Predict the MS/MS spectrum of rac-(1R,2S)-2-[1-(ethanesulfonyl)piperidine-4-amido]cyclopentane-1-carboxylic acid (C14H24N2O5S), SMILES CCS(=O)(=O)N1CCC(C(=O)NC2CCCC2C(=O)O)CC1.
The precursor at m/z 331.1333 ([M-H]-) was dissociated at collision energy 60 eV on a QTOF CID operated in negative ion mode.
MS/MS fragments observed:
63.9625;0.55 "O2S-"
64.9710;0.08 "HO2S-"
78.9742;0.25 "HNO2S-"
79.9818;0.79 "H2NO2S-"
91.9826;0.03 "CH2NO2S-"
93.0015;0.42 "C2H5O2S-"
108.0135;1.00 "C2H6NO2S-"
127.0878;0.42 "C6H11N2O-"
128.0721;0.93 "C6H10NO2-"
148.0432;0.36 "C5H10NO2S-"
176.0734;0.07 "C10H10NO2-"
176.0772;0.02 "C7H14NO2S-"
CCS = 175.1
